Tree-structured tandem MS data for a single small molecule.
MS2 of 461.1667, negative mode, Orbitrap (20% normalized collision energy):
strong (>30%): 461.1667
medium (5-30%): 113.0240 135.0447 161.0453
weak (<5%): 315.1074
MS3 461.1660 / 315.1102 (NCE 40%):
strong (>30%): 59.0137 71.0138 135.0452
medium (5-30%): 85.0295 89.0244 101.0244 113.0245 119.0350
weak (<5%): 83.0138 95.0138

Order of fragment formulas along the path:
C20H29O12-, minus C6H10O4 gives C14H19O8-
{"adduct": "[M-H]-", "formula": "C20H30O12", "class": "Organic oxygen compounds / Organooxygen compounds", "np_class": "Shikimates and Phenylpropanoids / Phenylethanoids (C6-C2)", "smiles": "CC1OC(OC2C(O)C(CO)OC(OCCc3ccc(O)c(O)c3)C2O)C(O)C(O)C1O", "name": "Verbasoside", "reported_from": "Rehmannia glutinosa, Barleria strigosa, Phyla dulcis, Lippia alba and 2 more"}
